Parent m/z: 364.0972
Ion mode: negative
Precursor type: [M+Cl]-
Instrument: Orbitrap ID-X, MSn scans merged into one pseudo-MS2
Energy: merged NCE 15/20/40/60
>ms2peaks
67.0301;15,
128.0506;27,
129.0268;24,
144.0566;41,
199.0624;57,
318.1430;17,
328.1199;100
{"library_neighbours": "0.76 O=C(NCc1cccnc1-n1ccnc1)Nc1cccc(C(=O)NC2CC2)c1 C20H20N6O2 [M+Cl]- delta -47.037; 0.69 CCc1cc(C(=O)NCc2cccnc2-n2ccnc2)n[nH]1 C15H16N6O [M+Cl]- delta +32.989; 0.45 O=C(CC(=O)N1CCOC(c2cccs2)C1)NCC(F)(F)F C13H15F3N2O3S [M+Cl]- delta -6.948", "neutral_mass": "329.1277", "candidate_formulas": "C19H15N5O (+0.4 ppm), C9H24N5O4PS (-2.6 ppm), C18H19NO5 (+4.5 ppm); 22 CHNOPSFCl formulas within 5 ppm", "formula": "C19H15N5O", "precursor_ion": "C19H15ClN5O-", "smiles": "O=C(NCc1ccnc(-n2ccnc2)c1)c1cncc2ccccc12"}
